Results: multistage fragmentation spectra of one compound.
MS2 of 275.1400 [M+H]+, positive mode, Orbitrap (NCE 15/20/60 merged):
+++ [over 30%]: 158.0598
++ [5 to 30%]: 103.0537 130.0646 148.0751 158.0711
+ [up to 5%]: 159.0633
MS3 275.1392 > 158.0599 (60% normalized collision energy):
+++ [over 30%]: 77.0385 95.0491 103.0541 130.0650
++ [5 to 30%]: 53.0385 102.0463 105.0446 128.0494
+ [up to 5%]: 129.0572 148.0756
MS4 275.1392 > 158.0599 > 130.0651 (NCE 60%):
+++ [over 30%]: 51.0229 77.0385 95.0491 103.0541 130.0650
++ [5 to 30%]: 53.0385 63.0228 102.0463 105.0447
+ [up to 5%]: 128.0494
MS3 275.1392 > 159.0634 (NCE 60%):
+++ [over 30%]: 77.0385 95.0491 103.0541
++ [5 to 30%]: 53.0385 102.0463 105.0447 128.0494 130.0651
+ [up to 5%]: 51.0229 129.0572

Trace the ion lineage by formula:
C15H19N2O3+ -(C5H11NO2)-> C10H8NO+ -(CO)-> C9H8N+
Question: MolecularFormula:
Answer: C15H18N2O3
Question: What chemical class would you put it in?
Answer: Carboxylic acids and derivatives
Question: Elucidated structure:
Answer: CC(C)C(NC(=O)c1ccc2c(ccn2C)c1)C(=O)O
